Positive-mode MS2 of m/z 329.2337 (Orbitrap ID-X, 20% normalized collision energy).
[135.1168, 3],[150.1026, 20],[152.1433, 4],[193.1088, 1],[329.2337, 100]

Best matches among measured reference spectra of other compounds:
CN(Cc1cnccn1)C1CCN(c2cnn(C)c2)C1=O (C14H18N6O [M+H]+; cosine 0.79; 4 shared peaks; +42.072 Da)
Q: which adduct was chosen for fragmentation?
[M+H]+
Proposed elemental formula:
C19H28N4O
Peak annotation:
152.1433 C10H18N+; 150.1026 C8H12N3+; 135.1168 C10H15+
Annotated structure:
C1C2CC3CC1C(NC(=O)CN1CCCC1c1ccn[nH]1)C(C3)C2
